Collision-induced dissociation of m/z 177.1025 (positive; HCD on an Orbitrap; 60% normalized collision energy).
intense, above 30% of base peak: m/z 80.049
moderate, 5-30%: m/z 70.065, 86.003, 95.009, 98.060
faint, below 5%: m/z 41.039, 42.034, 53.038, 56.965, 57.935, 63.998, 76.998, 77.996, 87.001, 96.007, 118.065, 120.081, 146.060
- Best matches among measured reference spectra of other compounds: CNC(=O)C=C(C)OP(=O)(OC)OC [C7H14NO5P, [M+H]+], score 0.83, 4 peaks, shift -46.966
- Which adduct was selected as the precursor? [M+H]+
- Formula: C10H12N2O
- Fragmentation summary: 98.060 C5H8NO+; 80.049 C5H6N+; 70.065 C4H8N+
- Functional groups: lactam, pyridine
- So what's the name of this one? cotinine
- Report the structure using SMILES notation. CN1C(=O)CCC1c1cccnc1
